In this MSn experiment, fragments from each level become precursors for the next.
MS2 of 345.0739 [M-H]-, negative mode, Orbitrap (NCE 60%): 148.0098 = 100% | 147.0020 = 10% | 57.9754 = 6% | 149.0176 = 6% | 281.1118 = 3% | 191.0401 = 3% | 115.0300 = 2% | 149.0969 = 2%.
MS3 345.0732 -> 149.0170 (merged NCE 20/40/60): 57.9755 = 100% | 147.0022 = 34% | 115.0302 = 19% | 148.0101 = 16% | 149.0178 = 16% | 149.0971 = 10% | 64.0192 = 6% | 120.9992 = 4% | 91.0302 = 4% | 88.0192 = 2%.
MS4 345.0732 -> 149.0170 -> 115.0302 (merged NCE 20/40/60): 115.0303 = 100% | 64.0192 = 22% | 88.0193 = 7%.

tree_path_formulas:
C17H17N2O2S2- -(C10H12O2S)-> C7H5N2S- -(H2S)-> C7H3N2-
- Give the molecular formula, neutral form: C17H18N2O2S2
- Proposed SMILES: c1(C)cc(C)c(C)c(S(=O)(=O)Nc2ccc3ncsc3c2)c1C
